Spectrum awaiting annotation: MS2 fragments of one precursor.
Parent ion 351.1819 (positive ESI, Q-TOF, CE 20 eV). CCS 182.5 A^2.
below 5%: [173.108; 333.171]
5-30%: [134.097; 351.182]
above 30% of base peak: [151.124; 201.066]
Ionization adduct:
[M+H]+
Formula:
C20H22N4O2
What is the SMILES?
CC(C)C(NC(=O)CCc1nc2ccccc2c(=O)[nH]1)c1ccccn1
Which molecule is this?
N-[2-methyl-1-(pyridin-2-yl)propyl]-3-(4-oxo-3,4-dihydroquinazolin-2-yl)propanamide
